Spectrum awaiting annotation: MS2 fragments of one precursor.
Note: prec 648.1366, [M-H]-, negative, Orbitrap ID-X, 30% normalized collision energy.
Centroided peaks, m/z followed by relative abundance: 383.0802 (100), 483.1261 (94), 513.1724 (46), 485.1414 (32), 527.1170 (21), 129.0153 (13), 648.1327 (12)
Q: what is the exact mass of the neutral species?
649.1443
Formula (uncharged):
C31H25F2N5O7S
Q: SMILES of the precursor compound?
COc1ncc(-c2ccc3c(Nc4cc(Oc5cc(F)cc(F)c5)cc(C(=O)O)c4)c(S(=O)(=O)NC4CC4)cnc3c2)c(OC)n1
